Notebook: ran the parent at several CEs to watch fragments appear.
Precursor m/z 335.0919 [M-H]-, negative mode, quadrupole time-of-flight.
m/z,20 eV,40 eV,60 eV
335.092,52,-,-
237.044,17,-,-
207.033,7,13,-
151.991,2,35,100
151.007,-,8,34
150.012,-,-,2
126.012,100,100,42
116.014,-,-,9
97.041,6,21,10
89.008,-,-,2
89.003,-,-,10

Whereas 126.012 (C6H5ClN-) is the most intense fragment under gentle conditions, 151.991 (C7H3ClNO-) prevails under harsh ones.
- Provide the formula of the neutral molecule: C15H17ClN4O3
- Proposed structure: Cn1cc(OC2COCC2NC(=O)Cc2ccncc2Cl)cn1
- What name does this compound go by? 2-(3-chloropyridin-4-yl)-N-[(3S,4S)-4-[(1-methyl-1H-pyrazol-4-yl)oxy]oxolan-3-yl]acetamide
